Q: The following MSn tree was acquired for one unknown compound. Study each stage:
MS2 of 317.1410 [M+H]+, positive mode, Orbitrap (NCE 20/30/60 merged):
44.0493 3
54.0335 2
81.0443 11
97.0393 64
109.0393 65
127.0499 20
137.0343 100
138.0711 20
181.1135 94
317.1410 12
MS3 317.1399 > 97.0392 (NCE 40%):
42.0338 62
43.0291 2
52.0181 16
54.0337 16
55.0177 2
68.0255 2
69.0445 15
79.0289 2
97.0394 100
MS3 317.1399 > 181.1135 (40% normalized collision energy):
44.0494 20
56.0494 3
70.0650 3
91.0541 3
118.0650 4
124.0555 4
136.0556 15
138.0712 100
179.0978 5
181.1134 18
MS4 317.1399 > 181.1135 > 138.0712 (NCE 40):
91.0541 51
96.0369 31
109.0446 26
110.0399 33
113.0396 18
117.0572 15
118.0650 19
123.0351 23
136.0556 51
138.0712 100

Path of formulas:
C16H18FN4O2+ -(C12H13FN2O)-> C4H5N2O+
C16H18FN4O2+ -(C6H4N2O2)-> C10H14FN2+ -(C2H5N)-> C8H9FN+
Q: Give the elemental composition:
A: C16H17FN4O2
Q: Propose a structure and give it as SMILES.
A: O=C(Cn1ncccc1=O)N1CCN(c2ccc(F)cc2)CC1
